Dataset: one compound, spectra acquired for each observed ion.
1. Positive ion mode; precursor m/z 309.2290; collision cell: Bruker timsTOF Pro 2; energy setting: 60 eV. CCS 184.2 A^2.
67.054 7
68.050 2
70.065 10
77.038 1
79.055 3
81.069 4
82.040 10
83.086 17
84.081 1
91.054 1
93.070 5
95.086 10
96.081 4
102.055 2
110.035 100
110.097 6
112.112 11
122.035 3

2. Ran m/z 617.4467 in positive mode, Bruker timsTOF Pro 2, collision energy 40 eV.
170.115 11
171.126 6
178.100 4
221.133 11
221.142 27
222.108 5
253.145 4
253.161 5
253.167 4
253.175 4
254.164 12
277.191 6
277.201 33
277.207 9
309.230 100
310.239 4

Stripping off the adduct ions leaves 308.2217 from 309.2290 as [M+H]+, 308.2197 from 617.4467 as [2M+H]+.
1. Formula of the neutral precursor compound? C16H28N4O2
2. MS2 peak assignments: from the [M+H]+ precursor, 112.112 C7H14N+, 110.035 C4H4N3O+, 95.086 C7H11+, 83.086 C6H11+, 70.065 C4H8N+
3. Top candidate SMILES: COC1(C)CCCN(C(=O)Nc2cnn(C(C)(C)C)c2)CC1
